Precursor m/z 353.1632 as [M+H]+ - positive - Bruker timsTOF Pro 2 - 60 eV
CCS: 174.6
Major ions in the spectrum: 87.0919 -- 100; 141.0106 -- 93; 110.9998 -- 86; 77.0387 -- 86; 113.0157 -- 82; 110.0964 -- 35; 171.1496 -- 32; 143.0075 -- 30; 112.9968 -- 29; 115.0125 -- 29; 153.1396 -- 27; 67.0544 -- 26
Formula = C18H25ClN2O3
Precursor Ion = C18H26ClN2O3+
Groups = amide; alcohol; tertiary amine; benzene ring; piperazine; aryl chloride
Smiles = C1CCC(N2CCN(C(=O)CCOc3ccccc3Cl)CC2)C1O
